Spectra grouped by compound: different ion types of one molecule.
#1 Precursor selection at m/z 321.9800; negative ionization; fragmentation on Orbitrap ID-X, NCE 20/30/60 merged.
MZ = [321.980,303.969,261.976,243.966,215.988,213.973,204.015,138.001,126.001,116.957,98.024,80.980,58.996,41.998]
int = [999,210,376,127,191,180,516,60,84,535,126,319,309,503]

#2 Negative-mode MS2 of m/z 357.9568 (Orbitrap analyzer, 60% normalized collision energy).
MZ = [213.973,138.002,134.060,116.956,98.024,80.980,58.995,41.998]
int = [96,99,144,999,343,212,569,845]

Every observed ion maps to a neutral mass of 322.9873 from 321.9800 as [M-H]-, 322.9874 from 357.9568 as [M+Cl]-.
Top-ranked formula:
C11H14ClNO2S3
Which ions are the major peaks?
from the [M+Cl]- precursor, 213.973 C8H5ClNO2S-, 138.002 C6H4NOS-, 98.024 C4H4NO2-, 58.995 C2H3S-, 41.998 CNO-
Structure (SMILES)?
O=C(NCC1(O)CSCCSC1)c1ccc(Cl)s1
